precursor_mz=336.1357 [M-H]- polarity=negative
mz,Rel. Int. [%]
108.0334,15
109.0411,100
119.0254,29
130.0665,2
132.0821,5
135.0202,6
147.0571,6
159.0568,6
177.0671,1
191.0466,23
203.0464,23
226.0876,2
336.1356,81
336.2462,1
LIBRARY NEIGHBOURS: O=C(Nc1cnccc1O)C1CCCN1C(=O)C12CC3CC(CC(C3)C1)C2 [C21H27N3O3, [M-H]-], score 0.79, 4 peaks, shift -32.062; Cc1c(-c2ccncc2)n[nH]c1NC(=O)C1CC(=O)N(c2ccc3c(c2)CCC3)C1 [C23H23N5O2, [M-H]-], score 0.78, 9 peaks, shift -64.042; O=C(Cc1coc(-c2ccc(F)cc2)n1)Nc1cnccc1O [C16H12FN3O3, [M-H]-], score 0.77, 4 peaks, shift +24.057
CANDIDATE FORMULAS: C19H19N3O3 (+1.0 ppm), C9H20ClF4N7 (+7.4 ppm), C16H23N3O3S (-9.0 ppm); 50 CHNOPSFCl formulas within 10 ppm
FORMULA: C19H19N3O3
FRAGMENTS: 203.0464 C10H7N2O3-; 119.0254 C6H3N2O-; 109.0411 C5H5N2O-
SMILES: O=C(Nc1cnccc1O)C1CC(=O)N(c2ccc3c(c2)CCC3)C1
INSTRUMENT: Bruker timsTOF Pro 2
COLLISION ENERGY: stepped 20/40/60 eV
CCS: 189.9
